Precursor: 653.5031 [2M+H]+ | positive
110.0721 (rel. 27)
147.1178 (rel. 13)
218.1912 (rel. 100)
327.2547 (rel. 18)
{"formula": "C20H30N4", "fragments": "327.2547 C20H31N4+, 218.1912 C15H24N+, 147.1178 C11H15+, 110.0721 C5H8N3+", "groups": "secondary amine; benzene ring", "smiles": "c1cc(CNC(c2nnc3n2CCC3)C(C)C)ccc1CC(C)C", "instrument": "Bruker timsTOF Pro 2", "collision_energy": "40 eV", "ccs": "263.2"}
